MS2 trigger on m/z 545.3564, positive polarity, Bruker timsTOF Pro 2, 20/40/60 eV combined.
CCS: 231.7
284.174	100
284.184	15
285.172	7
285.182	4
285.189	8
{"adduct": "[2M+Na]+", "formula": "C15H23N3O", "fragments": "284.174 C15H23N3NaO+"}
